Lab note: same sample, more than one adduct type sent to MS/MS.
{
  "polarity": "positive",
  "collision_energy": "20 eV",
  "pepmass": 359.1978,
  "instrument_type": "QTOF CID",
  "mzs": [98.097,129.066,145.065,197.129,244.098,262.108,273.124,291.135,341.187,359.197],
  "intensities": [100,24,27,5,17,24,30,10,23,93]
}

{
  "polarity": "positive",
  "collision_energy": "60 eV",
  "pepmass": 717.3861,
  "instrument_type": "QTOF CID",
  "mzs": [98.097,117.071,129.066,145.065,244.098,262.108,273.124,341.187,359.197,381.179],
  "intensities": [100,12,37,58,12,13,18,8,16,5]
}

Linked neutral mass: 358.1905 from 359.1978 as [M+H]+; 358.1894 from 717.3861 as [2M+H]+
FORMULA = C20H26N2O4
FRAGMENTS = from the [M+H]+ precursor, 273.124 C15H17N2O3+, 262.108 C14H16NO4+, 145.065 C10H9O+, 129.066 C5H9N2O2+, 98.097 C6H12N+
SMILES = O=C(O)C(CNC(=O)C1CC(=O)N(C2CCCC2)C1)Cc1ccccc1
